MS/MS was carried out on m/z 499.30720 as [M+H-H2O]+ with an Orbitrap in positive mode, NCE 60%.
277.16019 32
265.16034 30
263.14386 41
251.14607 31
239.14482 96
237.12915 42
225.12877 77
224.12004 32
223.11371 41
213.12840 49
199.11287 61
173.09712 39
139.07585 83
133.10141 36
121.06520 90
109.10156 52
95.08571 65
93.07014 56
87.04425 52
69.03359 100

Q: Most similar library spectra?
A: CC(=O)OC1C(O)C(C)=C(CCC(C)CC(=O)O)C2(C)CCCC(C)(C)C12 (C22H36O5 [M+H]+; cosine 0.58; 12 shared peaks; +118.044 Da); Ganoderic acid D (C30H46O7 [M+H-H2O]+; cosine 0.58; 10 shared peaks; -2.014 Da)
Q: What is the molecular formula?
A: C30H44O7
Q: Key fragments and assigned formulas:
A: 239.14482 C17H19O+, 225.12877 C16H17O+, 139.07585 C8H11O2+, 121.06520 C8H9O+, 69.03359 C4H5O+
Q: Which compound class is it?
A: Prenol lipids
Q: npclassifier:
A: Terpenoids > Triterpenoids > Lanostane, Tirucallane and Euphane triterpenoids
Q: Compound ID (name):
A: Ganoderic acid B
Q: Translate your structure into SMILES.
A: CC(CC(=O)CC(C)C1CC(=O)C2(C)C3=C(C(=O)CC12C)C1(C)CCC(O)C(C)(C)C1CC3O)C(=O)O
